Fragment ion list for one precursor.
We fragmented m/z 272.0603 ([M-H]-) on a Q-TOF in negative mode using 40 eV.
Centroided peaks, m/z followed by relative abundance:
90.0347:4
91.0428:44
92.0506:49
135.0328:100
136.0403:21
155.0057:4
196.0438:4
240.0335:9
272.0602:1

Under [M-H]-, neutral M equals 272.0603 + 1.0073 = 273.0676 Da.
Of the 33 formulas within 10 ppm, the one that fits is C11H15NO5S (+1.8 ppm, RDBE 5).
Given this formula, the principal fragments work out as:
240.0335 C10H10NO4S-, loss of methanol (CH4O)
136.0403 C7H6NO2-, loss of C4H8O3S
135.0328 C7H5NO2-, loss of C4H9O3S
92.0506 C6H6N-, loss of C5H8O5S
91.0428 C6H5N-, loss of C5H9O5S
Substructure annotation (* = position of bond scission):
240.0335 *C(C)CS(=O)(=O)Nc1ccc(C(=O)O)cc1
136.0403 *Nc1ccc(C(=O)O)cc1
135.0328 *Nc1ccc(C(=O)O)cc1
92.0506 *Nc1ccc(*)cc1
The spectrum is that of 4-(2-methoxypropanesulfonamido)benzoic acid, C11H15NO5S, SMILES COC(C)CS(=O)(=O)Nc1ccc(C(=O)O)cc1.
